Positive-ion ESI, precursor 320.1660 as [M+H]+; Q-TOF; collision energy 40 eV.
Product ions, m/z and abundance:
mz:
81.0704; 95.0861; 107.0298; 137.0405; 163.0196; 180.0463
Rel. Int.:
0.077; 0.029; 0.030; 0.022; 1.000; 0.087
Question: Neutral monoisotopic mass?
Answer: 319.1584
Question: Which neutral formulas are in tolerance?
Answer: C18H22FNO3 (+1.1 ppm), C13H25F4NOS (-1.8 ppm), C13H26ClN5S (-3.2 ppm); 27 CHNOPSFCl formulas within 10 ppm
Question: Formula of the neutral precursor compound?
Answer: C18H22FNO3
Question: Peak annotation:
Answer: 180.0463 C9H7FNO2+; 163.0196 C9H4FO2+; 107.0298 C7H4F+; 81.0704 C6H9+
Question: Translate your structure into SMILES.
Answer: O=C(NCC1(CCO)CCCCC1)c1cc2cc(F)ccc2o1
Question: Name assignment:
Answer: 5-fluoro-N-{[1-(2-hydroxyethyl)cyclohexyl]methyl}-1-benzofuran-2-carboxamide
